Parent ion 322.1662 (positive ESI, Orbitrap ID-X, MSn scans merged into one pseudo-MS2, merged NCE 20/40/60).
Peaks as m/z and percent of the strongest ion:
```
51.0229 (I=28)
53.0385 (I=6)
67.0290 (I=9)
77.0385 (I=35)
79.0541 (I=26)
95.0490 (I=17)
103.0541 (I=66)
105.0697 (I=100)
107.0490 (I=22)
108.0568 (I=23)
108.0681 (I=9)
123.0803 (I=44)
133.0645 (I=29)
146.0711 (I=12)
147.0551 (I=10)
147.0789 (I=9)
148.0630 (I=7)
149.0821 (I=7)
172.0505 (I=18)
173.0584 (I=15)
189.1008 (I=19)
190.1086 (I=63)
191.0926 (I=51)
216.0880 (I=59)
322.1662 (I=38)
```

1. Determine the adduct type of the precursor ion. [M+H]+
2. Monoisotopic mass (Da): 321.1590
3. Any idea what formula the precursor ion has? C18H20N5O+
4. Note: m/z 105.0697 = C8H9+
5. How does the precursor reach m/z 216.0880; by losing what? C8H10
6. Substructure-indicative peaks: 77.0385 = phenyl
7. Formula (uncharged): C18H19N5O
8. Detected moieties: amide, benzene ring, pyrazole, pyrimidine
9. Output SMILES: Cc1ccc(C)c(C(=O)Nc2cnc(-n3nc(C)cc3C)nc2)c1
